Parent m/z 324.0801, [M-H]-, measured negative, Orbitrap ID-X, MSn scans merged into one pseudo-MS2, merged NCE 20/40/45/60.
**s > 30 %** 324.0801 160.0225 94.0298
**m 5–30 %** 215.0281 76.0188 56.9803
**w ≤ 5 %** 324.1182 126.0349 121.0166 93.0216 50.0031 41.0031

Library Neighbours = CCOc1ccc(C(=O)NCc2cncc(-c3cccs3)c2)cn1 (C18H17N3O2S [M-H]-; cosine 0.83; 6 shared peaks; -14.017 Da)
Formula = C17H15N3O2S
Precursor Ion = C17H14N3O2S-
Smiles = COc1ccc(C(=O)NCc2ccnc(-c3cccs3)c2)cn1
